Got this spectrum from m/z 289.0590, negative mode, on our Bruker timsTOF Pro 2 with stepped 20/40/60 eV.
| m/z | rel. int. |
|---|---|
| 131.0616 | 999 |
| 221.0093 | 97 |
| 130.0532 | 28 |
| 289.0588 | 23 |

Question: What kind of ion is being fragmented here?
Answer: [M-H]-
Question: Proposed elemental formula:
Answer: C13H14N4S2
Question: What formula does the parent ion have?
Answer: C13H13N4S2-
Question: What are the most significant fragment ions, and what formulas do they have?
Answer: 221.0093 C9H7N3S2-
Question: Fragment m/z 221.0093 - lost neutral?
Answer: C4H6N
Question: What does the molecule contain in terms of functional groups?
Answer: aniline nitrogen; nitrile; thioether; benzene ring
Question: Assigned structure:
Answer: Cc1cccc(Nc2nnc(SCCCC#N)s2)c1
